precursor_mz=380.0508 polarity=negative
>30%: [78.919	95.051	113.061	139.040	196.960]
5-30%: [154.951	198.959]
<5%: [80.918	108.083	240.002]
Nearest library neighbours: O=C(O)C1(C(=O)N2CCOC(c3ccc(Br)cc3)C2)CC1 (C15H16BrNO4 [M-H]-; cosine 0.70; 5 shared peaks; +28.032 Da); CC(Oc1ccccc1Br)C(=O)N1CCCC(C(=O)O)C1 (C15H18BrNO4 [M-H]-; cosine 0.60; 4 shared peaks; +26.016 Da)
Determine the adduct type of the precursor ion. [M-H]-
Monoisotopic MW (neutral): 381.0576
MolecularFormula: C17H20BrNO4
Notable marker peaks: 78.919 = bromide
Which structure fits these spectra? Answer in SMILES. N1(C(=O)CC2(CC(=O)O)CC2)CCOC(c2ccc(Br)cc2)C1
Instrument: Bruker timsTOF Pro 2
Which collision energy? 40 eV
CCS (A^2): 181.3
